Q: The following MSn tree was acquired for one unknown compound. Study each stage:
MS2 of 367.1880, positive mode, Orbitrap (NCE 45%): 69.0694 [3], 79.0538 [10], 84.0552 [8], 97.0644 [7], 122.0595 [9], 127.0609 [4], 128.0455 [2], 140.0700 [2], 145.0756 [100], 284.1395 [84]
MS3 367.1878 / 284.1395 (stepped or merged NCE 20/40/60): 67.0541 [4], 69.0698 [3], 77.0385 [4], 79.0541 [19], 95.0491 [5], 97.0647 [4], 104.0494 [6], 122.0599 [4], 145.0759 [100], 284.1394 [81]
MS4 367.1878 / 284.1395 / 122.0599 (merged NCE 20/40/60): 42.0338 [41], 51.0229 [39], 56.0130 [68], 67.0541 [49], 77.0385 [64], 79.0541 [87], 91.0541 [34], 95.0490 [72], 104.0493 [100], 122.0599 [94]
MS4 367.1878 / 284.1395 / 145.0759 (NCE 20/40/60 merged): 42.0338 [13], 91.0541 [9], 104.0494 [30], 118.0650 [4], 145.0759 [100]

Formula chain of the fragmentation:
C19H23N6O2+, minus C3H5N3 gives C16H18N3O2+, minus C9H10N2O gives C7H8NO+
C19H23N6O2+, minus C3H5N3 gives C16H18N3O2+, minus C7H9NO2 gives C9H9N2+
Question: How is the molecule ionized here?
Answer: [M+H]+
Question: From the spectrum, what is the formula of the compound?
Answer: C19H22N6O2
Question: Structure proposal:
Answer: Cn1ncnc1C(=O)NC1CC(Cn2ccnc2-c2ccccc2)CC1O
